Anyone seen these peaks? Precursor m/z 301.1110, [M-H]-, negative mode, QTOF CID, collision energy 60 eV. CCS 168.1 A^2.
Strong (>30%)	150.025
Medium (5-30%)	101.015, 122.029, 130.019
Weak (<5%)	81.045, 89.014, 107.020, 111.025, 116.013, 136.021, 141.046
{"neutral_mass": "302.1179", "precursor_ion": "C15H14FN4O2-", "fragments": "150.025 C7H3FN2O-; 136.021 C7H3FNO-; 122.029 C6H3FN2-; 101.015 C6HN2-", "formula": "C15H15FN4O2", "rdbe": "10", "groups": "aniline nitrogen, benzene ring, imidazole, aryl fluoride", "smiles": "Cn1ccnc1C1OCCC1Nc1nc2cc(F)ccc2o1", "name": "5-fluoro-N-[(2S,3S)-2-(1-methyl-1H-imidazol-2-yl)oxolan-3-yl]-1,3-benzoxazol-2-amine"}
